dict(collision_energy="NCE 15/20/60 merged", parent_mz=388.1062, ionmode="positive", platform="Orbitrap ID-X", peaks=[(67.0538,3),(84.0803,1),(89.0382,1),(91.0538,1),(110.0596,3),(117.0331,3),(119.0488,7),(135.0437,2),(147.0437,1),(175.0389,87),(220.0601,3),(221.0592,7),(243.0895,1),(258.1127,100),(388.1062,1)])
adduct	[M+H]+
formula	C19H18ClN3O4
groups	amide; methoxy; benzene ring; piperidine; furan; pyrimidine; aryl chloride
smiles	COc1cccc2cc(C(=O)N3CCCC(Oc4ncc(Cl)cn4)C3)oc12
